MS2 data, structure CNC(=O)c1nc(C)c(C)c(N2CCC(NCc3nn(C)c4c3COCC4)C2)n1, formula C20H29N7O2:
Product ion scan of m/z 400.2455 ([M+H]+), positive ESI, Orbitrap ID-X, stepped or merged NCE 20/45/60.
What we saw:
dominant, above 30% of base peak	151.087, 121.076, 400.245
intermediate, 5-30%	153.102, 68.049
minor, below 5%	233.140, 147.092, 96.044
